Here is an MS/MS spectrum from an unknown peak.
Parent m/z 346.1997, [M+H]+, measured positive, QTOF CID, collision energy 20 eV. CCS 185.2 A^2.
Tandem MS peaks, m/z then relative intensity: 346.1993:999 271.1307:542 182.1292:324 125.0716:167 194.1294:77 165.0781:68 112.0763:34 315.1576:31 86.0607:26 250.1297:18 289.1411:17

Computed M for [M+H]+: 346.1997 - 1.0073 = 345.1924
Accurate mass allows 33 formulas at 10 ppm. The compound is C16H23N7O2 (+3.2 ppm, 9 rings plus double bonds).
Annotated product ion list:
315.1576 C15H19N6O2+, loss of methylamine (CH5N)
271.1307 C13H15N6O+, loss of C3H9NO
194.1294 C10H16N3O+, loss of C6H8N4O
182.1292 C9H16N3O+, loss of C7H8N4O
165.0781 C7H9N4O+, loss of C9H15N3O
125.0716 C6H9N2O+, loss of C10H15N5O
112.0763 C6H10NO+, loss of C10H14N6O
Annotation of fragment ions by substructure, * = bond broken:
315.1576 *C(=O)c1ccc(NCC2OCCN(C)C2c2ccnn2C)nn1
194.1294 *CC1OCCN(C)C1c1ccnn1C
182.1292 *C1OCCN(C)C1c1ccnn1C
165.0781 *CNc1ccc(C(=O)NC)nn1
The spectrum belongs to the C16H23N7O2 compound CNC(=O)c1ccc(NCC2OCCN(C)C2c2ccnn2C)nn1.
